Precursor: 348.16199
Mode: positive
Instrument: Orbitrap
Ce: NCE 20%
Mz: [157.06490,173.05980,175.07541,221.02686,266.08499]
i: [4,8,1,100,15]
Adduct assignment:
[M+H]+
Which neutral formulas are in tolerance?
C20H18FN5 (+0.3 ppm), C11H21N7O6 (-1.8 ppm), C19H25NO3S (-2.3 ppm), C10H24F2N5O4P (+3.8 ppm); 26 CHNOPSFCl formulas within 5 ppm
Which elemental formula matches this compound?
C19H25NO3S
Identify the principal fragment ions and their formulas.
266.08499 C13H16NO3S+; 221.02686 C11H9O3S+; 157.06490 C11H9O+
Groups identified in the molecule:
methoxy; sulfonamide; benzene ring
Propose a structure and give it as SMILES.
CCN(C1CCCCC1)S(=O)(=O)c1ccc(OC)c2ccccc12
